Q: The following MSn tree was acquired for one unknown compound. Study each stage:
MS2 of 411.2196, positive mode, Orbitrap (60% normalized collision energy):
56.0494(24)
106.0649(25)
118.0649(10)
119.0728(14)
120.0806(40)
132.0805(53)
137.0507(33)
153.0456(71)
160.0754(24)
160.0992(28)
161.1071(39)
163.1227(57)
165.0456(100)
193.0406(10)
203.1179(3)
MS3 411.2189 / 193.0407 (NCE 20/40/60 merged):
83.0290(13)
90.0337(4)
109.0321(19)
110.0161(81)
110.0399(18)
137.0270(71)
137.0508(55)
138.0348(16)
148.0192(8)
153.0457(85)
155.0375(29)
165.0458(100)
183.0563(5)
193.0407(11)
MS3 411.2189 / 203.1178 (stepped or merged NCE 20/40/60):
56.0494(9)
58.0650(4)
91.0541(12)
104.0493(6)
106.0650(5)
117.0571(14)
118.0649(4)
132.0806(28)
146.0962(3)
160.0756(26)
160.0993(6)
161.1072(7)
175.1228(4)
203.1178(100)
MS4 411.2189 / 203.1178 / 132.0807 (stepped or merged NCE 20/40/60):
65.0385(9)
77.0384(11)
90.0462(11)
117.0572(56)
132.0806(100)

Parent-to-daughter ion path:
C23H28FN4O2+, minus C14H22N2 gives C9H6FN2O2+
C23H28FN4O2+, minus C11H13FN2O gives C12H15N2O+, minus C3H5NO gives C9H10N+
{"adduct": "[M+H]+", "formula": "C23H27FN4O2", "name": "2-TERT-BUTYL-6-FLUORO-1-[2-OXO-2-(4-PHENYLPIPERAZIN-1-YL)ETHYL]-2,3-DIHYDRO-1H-INDAZOL-3-ONE", "smiles": "CC(C)(C)n1c(=O)c2ccc(F)cc2n1CC(=O)N1CCN(c2ccccc2)CC1"}
